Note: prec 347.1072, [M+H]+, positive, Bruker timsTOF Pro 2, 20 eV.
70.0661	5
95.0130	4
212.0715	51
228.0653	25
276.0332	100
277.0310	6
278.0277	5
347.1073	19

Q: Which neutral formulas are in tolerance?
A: C17H18N2O4S (+3.5 ppm), C12H16ClF5N4 (+4.5 ppm), C20H12F2N4 (-8.9 ppm); 93 CHNOPSFCl formulas within 10 ppm
Q: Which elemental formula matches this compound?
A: C17H18N2O4S
Q: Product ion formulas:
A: 276.0332 C13H10NO4S+; 212.0715 C13H10NO2+; 95.0130 C5H3O2+; 70.0661 C4H8N+
Q: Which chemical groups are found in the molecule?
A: amide; sulfonamide; benzene ring; pyrrolidine; furan
Q: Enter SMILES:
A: O=C(c1ccco1)N1CCc2cc(S(=O)(=O)N3CCCC3)ccc21
